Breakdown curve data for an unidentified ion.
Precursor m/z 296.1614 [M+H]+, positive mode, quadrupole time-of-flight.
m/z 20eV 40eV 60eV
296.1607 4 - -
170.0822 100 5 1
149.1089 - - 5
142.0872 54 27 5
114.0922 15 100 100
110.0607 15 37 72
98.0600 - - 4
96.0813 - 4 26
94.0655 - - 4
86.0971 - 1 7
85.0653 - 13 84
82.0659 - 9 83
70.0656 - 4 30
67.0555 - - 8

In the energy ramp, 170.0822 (C8H12NO3+) starts as the base peak and 114.0922 (C6H12NO+) ends as it.
formula	C14H21N3O4
smiles	CCc1ncc(CNC(=O)CN2CCCCC(O)C2=O)o1
